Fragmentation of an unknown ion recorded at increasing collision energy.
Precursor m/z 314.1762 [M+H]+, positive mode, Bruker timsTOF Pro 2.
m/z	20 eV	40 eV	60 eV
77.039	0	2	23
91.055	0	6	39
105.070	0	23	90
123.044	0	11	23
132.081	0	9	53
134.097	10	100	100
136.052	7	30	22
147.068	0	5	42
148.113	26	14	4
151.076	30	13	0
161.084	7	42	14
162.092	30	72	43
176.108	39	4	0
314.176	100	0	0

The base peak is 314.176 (C19H24NO3+) when the collision energy is low and 134.097 (C9H12N+) when it is high.
FRAGMENTS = 176.108 C11H14NO+; 162.092 C10H12NO+; 161.084 C10H11NO+; 151.076 C9H11O2+; 148.113 C10H14N+; 147.068 C9H9NO+; 136.052 C8H8O2+; 134.097 C9H12N+
FORMULA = C19H23NO3
SMILES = c1(C)ccc(N(C)C(=O)COc2ccc(C)cc2OC)c(C)c1
NAME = N-(2,4-dimethylphenyl)-2-(2-methoxy-4-methylphenoxy)-N-methylacetamide
